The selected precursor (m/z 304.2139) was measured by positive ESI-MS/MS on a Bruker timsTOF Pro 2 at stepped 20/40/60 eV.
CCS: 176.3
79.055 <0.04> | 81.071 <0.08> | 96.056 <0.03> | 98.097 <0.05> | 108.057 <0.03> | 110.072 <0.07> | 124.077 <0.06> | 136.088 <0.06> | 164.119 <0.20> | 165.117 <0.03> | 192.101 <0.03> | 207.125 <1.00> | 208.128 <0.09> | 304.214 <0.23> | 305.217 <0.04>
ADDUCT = [M+H]+
CANDIDATE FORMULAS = C13H26FN5O2 (-1.4 ppm), C16H25N5O (+2.4 ppm), C14H30N3O2P (-3.1 ppm), C16H33NS2 (+3.9 ppm), C13H29N5OS (-8.8 ppm); 8 CHNOPSFCl formulas within 10 ppm
FORMULA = C16H25N5O
PRECURSOR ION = C16H26N5O+
SMILES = C1(NC(=O)N2CCC=C(C)C2)CCCN(c2ccnn2C)C1
NAME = 5-methyl-N-[1-(1-methyl-1H-pyrazol-5-yl)piperidin-3-yl]-1,2,3,6-tetrahydropyridine-1-carboxamide
